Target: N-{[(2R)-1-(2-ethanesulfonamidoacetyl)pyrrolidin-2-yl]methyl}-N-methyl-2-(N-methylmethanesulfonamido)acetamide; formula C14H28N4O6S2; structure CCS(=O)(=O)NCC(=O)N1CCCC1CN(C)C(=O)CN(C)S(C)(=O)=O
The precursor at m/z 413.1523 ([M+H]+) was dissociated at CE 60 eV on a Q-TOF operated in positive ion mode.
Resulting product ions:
STRONG: 84.0815 [C5H10N+], 122.0274 [C3H8NO2S+], 139.0870 [C7H11N2O+] | MEDIUM: 68.0501 [C4H6N+], 125.1079 [C7H13N2+], 152.1187 [C8H14N3+], 153.1068, 233.0963 [C9H17N2O3S+]
CCS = 184.4
